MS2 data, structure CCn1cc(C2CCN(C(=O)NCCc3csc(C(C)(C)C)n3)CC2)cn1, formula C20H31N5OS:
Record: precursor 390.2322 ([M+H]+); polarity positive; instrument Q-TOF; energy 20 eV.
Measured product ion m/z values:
390.2331|35 <C20H32N5OS+>; 213.0877|6; 211.0909|100 <C10H15N2OS+>; 180.1504|48 <C10H18N3+>
CCS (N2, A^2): 204.6
